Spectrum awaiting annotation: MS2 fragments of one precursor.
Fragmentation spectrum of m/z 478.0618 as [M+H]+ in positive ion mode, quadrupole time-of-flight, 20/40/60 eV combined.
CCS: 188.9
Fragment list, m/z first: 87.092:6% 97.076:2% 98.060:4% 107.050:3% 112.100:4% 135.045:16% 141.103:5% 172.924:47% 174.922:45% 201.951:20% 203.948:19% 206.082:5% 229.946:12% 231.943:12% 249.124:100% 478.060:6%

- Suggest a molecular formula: C20H20BrN3O6
- Write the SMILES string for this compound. O=C(NCC(=O)N1CCN(C(=O)C2COc3ccccc3O2)CC1)c1ccc(Br)o1
